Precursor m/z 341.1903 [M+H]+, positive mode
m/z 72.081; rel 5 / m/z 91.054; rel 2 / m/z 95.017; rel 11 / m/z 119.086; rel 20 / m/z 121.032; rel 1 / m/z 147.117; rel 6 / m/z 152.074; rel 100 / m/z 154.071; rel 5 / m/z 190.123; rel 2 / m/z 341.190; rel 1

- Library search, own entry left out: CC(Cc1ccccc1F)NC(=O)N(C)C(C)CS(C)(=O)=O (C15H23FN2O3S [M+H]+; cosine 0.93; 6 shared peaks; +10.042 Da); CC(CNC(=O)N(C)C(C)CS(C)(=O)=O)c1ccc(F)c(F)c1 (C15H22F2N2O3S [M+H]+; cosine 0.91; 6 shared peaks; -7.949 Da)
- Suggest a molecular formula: C17H28N2O3S
- Which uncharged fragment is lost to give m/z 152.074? C12H15NO
- Name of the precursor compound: 1-[1-(3,5-dimethylphenyl)propan-2-yl]-3-(1-methanesulfonylpropan-2-yl)-3-methylurea
- Identify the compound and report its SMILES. Cc1cc(C)cc(CC(C)NC(=O)N(C)C(C)CS(C)(=O)=O)c1
- Instrument: Bruker timsTOF Pro 2
- Which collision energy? stepped 20/40/60 eV
- Collision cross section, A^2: 177.5
